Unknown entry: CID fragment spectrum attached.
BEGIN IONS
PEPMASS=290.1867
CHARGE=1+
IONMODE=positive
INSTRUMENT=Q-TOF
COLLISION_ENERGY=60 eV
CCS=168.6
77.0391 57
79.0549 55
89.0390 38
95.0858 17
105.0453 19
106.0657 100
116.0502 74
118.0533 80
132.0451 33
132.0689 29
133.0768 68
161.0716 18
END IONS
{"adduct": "[M+H]+", "formula": "C16H23N3O2", "smiles": "Cc1ccc(-c2n[nH]cc2CNCC2(CO)CCCC2)o1", "name": "{1-[({[3-(5-methylfuran-2-yl)-1H-pyrazol-4-yl]methyl}amino)methyl]cyclopentyl}methanol"}
